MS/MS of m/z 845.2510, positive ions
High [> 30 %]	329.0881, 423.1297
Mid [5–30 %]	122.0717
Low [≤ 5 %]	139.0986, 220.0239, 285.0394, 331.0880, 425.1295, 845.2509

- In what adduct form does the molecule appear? [2M+H]+
- Chemical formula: C22H19FN4O2S
- Which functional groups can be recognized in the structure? amide; benzene ring; thiophene; aryl fluoride
- What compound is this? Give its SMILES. O=C(NCc1nnc2n1CCC2)c1sc2cccc(F)c2c1COc1ccccc1
- Instrument: Bruker timsTOF Pro 2
- CE: stepped 20/40/60 eV
- CCS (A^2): 267.2
